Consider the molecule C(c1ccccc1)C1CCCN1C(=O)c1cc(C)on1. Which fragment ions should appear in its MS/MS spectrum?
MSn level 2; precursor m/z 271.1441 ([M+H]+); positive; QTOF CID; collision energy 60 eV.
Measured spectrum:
strong (>30%): 91.0544 110.0239
medium (5-30%): 65.0389 115.0545 117.0702 128.0625 129.0698
weak (<5%): 77.0387 105.0699
